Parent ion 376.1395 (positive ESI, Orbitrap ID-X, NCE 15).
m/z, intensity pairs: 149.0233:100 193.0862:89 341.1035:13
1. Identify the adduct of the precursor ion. [M+NH4]+
2. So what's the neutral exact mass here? 358.1053
3. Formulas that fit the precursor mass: C10H20FN4O7P (+0.9 ppm), C19H18O7 (+1.2 ppm), C18H13F3N4O (+4.3 ppm), C13H20ClN6O2P (-4.8 ppm); 52 CHNOPSFCl formulas within 5 ppm
4. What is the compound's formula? C19H18O7
5. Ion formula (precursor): C19H22NO7+
6. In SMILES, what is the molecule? CC(=O)c1cc(C(O)C(C)O)ccc1OC(=O)c1ccc2c(c1)OCO2
7. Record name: [2-acetyl-4-(1,2-dihydroxypropyl)phenyl] 1,3-benzodioxole-5-carboxylate
